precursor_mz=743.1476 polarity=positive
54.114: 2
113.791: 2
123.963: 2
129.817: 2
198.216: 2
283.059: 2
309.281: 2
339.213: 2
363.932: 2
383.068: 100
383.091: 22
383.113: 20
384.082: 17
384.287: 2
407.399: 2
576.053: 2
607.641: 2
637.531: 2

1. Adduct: [2M+Na]+
2. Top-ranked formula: C17H14ClFN4O2
3. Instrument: Bruker timsTOF Pro 2
4. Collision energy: 20/40/60 eV combined
5. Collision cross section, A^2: 263.0
